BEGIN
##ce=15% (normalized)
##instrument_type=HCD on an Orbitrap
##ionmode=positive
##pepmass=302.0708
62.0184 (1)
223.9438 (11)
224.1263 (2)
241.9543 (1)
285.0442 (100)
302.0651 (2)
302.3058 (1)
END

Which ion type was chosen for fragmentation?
[M+H]+
MolecularFormula:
C13H11N5O2S
Proposed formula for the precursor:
C13H12N5O2S+
Structural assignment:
NC(=O)CSc1nc2[nH]ncc2c(=O)n1-c1ccccc1
